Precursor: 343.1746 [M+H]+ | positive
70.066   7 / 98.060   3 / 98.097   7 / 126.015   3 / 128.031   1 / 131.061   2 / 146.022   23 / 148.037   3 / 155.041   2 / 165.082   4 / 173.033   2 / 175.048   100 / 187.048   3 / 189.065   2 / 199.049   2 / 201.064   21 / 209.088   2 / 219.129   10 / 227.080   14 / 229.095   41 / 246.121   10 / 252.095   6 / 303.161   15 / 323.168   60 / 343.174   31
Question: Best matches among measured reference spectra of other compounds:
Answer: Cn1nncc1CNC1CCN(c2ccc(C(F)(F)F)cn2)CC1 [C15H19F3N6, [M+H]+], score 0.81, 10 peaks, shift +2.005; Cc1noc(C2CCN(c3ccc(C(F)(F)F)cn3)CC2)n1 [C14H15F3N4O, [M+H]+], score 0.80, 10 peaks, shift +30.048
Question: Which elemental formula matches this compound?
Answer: C16H21F3N4O
Question: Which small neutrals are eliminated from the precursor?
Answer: FH (hydrogen fluoride) to 323.168
Question: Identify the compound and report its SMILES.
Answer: O=C(CNC1CC1)NC1CCN(c2ccc(C(F)(F)F)cn2)CC1
Question: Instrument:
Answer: Bruker timsTOF Pro 2
Question: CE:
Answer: 20/40/60 eV combined
Question: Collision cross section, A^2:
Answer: 180.6
